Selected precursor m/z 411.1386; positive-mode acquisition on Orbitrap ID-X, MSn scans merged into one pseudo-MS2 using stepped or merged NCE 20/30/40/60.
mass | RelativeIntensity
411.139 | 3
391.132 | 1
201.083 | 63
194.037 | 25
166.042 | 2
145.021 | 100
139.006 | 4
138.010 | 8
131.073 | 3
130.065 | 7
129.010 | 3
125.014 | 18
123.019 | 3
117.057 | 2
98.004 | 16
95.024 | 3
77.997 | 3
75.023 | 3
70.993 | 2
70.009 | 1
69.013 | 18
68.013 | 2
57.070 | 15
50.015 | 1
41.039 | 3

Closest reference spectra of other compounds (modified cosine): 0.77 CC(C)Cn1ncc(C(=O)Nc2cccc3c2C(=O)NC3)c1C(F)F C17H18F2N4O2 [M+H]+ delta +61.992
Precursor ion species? [M+H]+
Molecular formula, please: C19H21ClF2N4O2
Motif-indicating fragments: 57.070 = butyl cation
Which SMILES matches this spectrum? CC(C)Cn1ncc(C(=O)NC2CCN(c3ccc(Cl)cc3)C2=O)c1C(F)F
